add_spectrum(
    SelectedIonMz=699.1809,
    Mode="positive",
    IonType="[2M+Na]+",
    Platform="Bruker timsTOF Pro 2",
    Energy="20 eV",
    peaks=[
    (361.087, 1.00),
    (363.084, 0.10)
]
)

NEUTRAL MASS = 338.0968
FORMULA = C15H19ClN4OS
